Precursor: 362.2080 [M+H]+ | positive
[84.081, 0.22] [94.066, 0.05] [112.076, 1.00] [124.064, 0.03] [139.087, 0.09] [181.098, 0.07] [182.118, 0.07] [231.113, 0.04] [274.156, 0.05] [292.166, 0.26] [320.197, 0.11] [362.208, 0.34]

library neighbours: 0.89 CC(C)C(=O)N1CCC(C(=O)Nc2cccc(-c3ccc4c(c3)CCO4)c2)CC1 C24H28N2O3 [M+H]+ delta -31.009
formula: C19H27N3O4
precursor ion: C19H28N3O4+
fragments: 320.197 C17H26N3O3+; 292.166 C15H22N3O3+; 139.087 C7H11N2O+; 112.076 C6H10NO+; 84.081 C5H10N+
neutral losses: C2H2O (ketene) to 320.197
smiles: COc1ccc(NC(=O)C2CCN(C(=O)C(C)C)CC2)cc1NC(C)=O
instrument: Bruker timsTOF Pro 2
collision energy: 20/40/60 eV combined
ccs: 182.8
